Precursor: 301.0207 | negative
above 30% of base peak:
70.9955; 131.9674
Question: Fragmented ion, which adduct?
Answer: [M-H]-
Question: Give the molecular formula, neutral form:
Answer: C15H11ClN2OS
Question: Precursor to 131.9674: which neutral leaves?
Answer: C11H7NO
Question: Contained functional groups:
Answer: amide, benzene ring, thiazole, aryl chloride
Question: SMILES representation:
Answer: Clc1nc(C)c(C(=O)Nc2ccc3ccccc3c2)s1
Question: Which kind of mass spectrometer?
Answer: Orbitrap ID-X
Question: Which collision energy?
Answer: NCE 60
